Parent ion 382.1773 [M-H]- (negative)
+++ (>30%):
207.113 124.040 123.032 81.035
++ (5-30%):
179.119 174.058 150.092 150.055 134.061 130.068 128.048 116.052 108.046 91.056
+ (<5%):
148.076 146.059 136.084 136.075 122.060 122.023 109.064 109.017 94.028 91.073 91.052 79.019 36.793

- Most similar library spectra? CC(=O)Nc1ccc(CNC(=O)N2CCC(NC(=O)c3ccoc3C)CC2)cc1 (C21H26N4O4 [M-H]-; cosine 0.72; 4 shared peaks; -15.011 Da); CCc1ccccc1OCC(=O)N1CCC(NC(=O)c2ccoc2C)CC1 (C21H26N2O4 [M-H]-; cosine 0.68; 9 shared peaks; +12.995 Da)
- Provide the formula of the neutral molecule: C21H25N3O4
- Assign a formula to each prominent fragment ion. 207.113 C11H15N2O2-, 130.068 C9H8N-, 124.040 C6H6NO2-, 123.032 C6H5NO2-, 116.052 C8H6N-, 108.046 C6H6NO-, 91.056 C7H7-, 81.035 C5H5O-
- SMILES: Cc1ccccc1C(=O)NCC(=O)N1CCC(NC(=O)c2ccoc2C)CC1
- Which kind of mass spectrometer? Bruker timsTOF Pro 2
- Which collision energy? 60 eV
- CCS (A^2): 187.8
